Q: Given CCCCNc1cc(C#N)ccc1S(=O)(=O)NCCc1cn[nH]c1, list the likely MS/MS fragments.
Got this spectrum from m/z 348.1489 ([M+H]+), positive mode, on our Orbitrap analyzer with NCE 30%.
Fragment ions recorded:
95.060:999[C5H7N2+] 112.087:368[C5H10N3+] 131.060:183[C8H7N2+] 149.017:204[C7H5N2S+] 165.012:298[C7H5N2OS+] 177.012:981[C8H5N2OS+] 201.048:63 219.059:210[C11H11N2OS+]
